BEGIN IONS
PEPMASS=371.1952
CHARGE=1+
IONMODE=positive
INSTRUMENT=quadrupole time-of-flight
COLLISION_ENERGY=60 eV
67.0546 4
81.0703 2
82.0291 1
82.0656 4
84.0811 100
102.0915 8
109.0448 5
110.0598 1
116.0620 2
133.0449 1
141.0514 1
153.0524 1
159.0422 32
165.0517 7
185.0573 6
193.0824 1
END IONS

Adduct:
[M+H]+
What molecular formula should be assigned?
C19H25F3N2O2
Which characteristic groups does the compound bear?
alcohol, urea, benzene ring, piperidine, trifluoromethyl
Which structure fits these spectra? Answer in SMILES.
O=C(NCC1(c2cccc(C(F)(F)F)c2)CCCC1)N1CCCC(O)C1
Known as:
3-hydroxy-N-({1-[3-(trifluoromethyl)phenyl]cyclopentyl}methyl)piperidine-1-carboxamide
